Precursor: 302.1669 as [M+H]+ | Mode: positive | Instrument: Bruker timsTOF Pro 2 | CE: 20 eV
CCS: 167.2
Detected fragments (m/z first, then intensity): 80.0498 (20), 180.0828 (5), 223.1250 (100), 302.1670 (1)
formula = C17H20FN3O
groups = amide; tertiary amine; benzene ring; aryl fluoride
smiles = O=C(c1ccccc1F)N1CCCN(Cc2cc[nH]c2)CC1
